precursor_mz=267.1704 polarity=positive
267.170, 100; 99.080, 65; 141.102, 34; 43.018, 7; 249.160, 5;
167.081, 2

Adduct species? [M+H]+. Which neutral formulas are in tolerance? C14H22N2O3 (+0.3 ppm), C12H24F2N2S (+1.1 ppm), C7H22N8OS (-2.3 ppm), C11H23FN2O4 (-4.0 ppm); 6 CHNOPSFCl formulas within 5 ppm. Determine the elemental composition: C14H22N2O3. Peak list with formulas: 249.160 C14H21N2O2+; 141.102 C7H13N2O+; 99.080 C6H11O+; 43.018 C2H3O+. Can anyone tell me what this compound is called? 7-(3,5-dimethyloxolane-2-carbonyl)-2,7-diazaspiro[4.4]nonan-3-one. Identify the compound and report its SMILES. CC1CC(C)C(C(=O)N2CCC3(CNC(=O)C3)C2)O1. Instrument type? Orbitrap ID-X. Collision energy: NCE 20%.
